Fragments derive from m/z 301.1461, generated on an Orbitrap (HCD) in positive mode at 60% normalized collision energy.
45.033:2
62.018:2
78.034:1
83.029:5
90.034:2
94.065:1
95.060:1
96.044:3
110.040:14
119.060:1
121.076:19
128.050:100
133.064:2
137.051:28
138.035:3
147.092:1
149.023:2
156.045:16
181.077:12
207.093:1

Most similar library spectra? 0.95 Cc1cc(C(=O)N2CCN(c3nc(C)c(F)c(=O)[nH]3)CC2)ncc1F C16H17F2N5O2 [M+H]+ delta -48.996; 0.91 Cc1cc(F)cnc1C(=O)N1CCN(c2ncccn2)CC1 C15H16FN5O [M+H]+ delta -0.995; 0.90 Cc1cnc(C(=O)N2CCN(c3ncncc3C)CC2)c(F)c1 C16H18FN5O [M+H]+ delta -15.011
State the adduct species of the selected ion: [M+H]+
Which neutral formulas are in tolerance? C8H19ClF2N8 (-0.3 ppm), C16H17FN4O (+0.6 ppm), C13H26F2OS2 (-1.6 ppm), C18H21ClN2 (-1.7 ppm); 15 CHNOPSFCl formulas within 5 ppm
Formula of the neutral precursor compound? C16H17FN4O
Note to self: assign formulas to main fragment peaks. 181.077 C9H10FN2O+; 138.035 C7H5FNO+; 137.051 C7H6FN2+; 121.076 C7H9N2+; 110.040 C6H5FN+
List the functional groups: amide, pyridine, piperazine, aryl fluoride
Connectivity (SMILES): Cc1nc(C(=O)N2CCN(c3ccccn3)CC2)ccc1F
